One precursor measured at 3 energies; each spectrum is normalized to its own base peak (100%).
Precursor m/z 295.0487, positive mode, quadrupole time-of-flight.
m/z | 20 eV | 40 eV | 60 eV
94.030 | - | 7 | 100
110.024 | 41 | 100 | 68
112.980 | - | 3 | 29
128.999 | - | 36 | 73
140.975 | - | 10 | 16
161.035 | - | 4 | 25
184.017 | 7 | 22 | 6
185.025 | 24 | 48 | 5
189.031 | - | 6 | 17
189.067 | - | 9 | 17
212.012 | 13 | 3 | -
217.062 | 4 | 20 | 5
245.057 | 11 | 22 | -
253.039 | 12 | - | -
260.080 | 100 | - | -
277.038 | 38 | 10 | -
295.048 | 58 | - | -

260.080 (C13H12N2O4+) dominates at low energy and 94.030 (C5H4NO+) at high energy.
Ionized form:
[M+H]+
Composition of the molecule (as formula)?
C13H11ClN2O4
Assigned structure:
O=C(Nc1cc2c(cc1Cl)OCCO2)c1cc(C)on1
